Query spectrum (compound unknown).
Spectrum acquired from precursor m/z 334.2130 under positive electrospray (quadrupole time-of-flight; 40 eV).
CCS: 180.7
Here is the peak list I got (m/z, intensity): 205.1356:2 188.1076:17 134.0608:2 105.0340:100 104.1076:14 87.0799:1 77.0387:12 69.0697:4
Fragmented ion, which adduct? [M+H]+
Which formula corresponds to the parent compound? C18H27N3O3
Report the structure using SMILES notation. CC(C)C(CO)NC(=O)NC1CCN(C(=O)c2ccccc2)CC1
